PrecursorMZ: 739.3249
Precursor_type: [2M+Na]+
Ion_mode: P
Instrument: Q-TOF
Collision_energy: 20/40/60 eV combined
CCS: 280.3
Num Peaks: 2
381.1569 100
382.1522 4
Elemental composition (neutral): C23H22N2O2
Major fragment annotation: 381.1569 C23H22N2NaO2+
